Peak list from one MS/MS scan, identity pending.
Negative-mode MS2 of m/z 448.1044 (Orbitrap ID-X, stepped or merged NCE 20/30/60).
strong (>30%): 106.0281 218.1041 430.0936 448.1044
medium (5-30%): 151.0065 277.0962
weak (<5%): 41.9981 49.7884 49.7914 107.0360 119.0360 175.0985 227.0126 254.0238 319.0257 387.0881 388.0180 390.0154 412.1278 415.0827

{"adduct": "[M-H]-", "precursor_ion": "C19H20Cl2N7O2-", "fragments": "430.0936 C19H18Cl2N7O-; 415.0827 C19H17Cl2N6O-; 107.0360 C4H3N4-; 106.0281 C4H2N4-; 41.9981 CNO-", "neutral_losses": "H2O (water) to 430.0936", "formula": "C19H21Cl2N7O2", "rdbe": "12", "groups": "amide, aniline nitrogen, benzene ring, pyrazole, pyrimidine, aryl chloride", "smiles": "O=C(CCCCCn1cc(Nc2ncc(Cl)c(Nc3ccc(Cl)cc3)n2)cn1)NO", "name": "JAK/HDAC-IN-1"}
